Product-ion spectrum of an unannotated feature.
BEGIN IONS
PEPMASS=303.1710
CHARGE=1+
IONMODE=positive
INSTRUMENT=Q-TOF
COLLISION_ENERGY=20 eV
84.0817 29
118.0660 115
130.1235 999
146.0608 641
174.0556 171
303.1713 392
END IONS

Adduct [M+H]+ -> M = 303.1710 - 1.0073 = 302.1637 Da
10 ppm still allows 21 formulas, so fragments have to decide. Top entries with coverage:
C10H22N8OS 0.0 ppm, 67%
C8H24FN6O3P +1.9 ppm, 94%
C17H22N2O3 +2.3 ppm, 100%
In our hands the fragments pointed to C17H22N2O3: +2.3 ppm, RDBE 8.
Assign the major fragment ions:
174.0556 C10H8NO2+, loss of C7H15NO
146.0608 C9H8NO+, loss of C8H15NO2
130.1235 C7H16NO+, loss of C10H7NO2
118.0660 C8H8N+, loss of C9H15NO3
Explained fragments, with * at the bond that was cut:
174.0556 *C(=O)CN1C(=O)Cc2ccccc21
146.0608 *CN1C(=O)Cc2ccccc21
130.1235 *N1CCC(COCC)C1
The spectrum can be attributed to 1-{2-[3-(ethoxymethyl)pyrrolidin-1-yl]-2-oxoethyl}-2,3-dihydro-1H-indol-2-one, C17H22N2O3, c12ccccc1CC(=O)N2CC(=O)N1CCC(COCC)C1.
